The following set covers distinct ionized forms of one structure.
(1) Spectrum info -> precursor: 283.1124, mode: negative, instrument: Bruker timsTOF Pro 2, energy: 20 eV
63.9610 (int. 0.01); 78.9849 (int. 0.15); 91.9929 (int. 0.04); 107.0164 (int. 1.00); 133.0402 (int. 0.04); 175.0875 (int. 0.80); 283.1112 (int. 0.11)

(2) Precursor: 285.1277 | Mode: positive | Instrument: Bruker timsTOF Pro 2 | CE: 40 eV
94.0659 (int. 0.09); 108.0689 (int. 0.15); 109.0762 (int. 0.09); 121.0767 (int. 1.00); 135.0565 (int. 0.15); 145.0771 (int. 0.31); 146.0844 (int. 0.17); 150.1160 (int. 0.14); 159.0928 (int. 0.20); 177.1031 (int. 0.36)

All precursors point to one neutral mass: 284.1197 from 283.1124 as [M-H]-, 284.1204 from 285.1277 as [M+H]+.
What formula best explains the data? C13H20N2O3S. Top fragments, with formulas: from the [M-H]- precursor, 175.0875 C10H11N2O-, 133.0402 C7H5N2O-, 107.0164 C3H7O2S-, 91.9929 C2H4O2S-, 78.9849 CH3O2S-. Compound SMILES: CCCNc1ccccc1NC(=O)C(C)S(C)(=O)=O.
